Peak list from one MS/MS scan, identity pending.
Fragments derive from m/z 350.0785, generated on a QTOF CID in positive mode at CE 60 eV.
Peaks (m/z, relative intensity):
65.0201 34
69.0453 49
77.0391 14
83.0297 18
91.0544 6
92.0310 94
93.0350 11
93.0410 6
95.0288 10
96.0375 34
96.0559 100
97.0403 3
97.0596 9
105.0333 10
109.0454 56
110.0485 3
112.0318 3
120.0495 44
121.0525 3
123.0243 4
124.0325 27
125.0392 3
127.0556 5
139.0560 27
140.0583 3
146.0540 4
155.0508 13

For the [M+H]+ case the neutral comes to 350.0785 - 1.0073 = 349.0712 Da.
Searched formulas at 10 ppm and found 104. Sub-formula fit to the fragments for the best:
C11H8F5N7O +0.5 ppm, 97%
C13H14F3N3O3S +1.2 ppm, 98%
C13H12ClF4N5 -1.5 ppm, 96%
C9H13F2N9S2 +2.5 ppm, 97%
C12H13F2N3O7 -2.7 ppm, 98%
Both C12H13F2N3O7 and C13H14F3N3O3S rationalize the MS/MS pattern to the same extent, and the correct formula is C13H14F3N3O3S (+1.2 ppm, RDBE 7).
Given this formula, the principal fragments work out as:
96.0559 C4H6N3+, loss of C9H9F3O3S
95.0288 C6H4F+, loss of C7H11F2N3O3S
77.0391 C6H5+, loss of C7H10F3N3O3S; phenyl
69.0453 C3H5N2+, loss of C10H10F3NO3S
65.0201 C2H3F2+, loss of C11H12FN3O3S
Fragment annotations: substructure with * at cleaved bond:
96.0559 *Cn1cc(N*)cn1
69.0453 *c1cnn(*)c1
65.0201 *CC(F)F
Result: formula C13H14F3N3O3S, SMILES COc1ccc(S(=O)(=O)Nc2cnn(CC(F)F)c2)c(C)c1F
